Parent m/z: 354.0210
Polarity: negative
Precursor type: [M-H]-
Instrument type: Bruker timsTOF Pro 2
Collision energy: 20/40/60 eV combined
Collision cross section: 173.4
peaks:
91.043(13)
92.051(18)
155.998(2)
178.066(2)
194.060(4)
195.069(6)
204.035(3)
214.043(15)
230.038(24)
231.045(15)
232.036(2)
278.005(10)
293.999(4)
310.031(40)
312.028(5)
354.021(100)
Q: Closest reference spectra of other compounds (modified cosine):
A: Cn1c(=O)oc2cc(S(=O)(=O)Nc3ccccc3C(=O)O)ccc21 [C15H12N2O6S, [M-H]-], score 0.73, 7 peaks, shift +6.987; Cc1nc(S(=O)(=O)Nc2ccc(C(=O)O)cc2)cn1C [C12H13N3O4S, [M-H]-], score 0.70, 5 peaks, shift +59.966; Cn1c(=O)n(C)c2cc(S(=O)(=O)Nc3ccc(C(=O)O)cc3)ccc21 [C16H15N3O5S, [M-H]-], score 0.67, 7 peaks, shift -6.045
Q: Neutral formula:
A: C15H14ClNO5S
Q: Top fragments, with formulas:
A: 310.031 C14H13ClNO3S-, 92.051 C6H6N-, 91.043 C6H5N-
Q: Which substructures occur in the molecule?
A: carboxylic acid; methoxy; aniline nitrogen; sulfonamide; benzene ring; aryl chloride
Q: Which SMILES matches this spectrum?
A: COc1cc(C)c(Cl)cc1S(=O)(=O)Nc1ccccc1C(=O)O
